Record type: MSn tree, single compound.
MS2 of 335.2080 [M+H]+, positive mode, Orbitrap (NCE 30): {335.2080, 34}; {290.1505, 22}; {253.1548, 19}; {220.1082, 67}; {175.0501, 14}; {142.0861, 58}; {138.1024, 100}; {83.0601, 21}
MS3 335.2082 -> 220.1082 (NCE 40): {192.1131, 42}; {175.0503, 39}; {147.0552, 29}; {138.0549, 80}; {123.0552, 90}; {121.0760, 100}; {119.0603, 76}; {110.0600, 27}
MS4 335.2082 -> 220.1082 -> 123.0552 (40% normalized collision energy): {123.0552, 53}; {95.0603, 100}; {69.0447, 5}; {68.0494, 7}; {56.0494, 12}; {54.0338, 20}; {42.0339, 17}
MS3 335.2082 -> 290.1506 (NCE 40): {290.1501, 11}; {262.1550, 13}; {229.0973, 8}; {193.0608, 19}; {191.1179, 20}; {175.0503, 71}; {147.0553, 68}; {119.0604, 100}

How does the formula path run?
C17H27N4O3+ -(C6H13NO)-> C11H14N3O2+ -(C5H7NO)-> C6H7N2O+
C17H27N4O3+ -(C2H7N)-> C15H20N3O3+
formula	C17H26N4O3
smiles	CCN1C(=O)CC(C(=O)N2CCOC(C)(C)C2)C1c1nccn1C
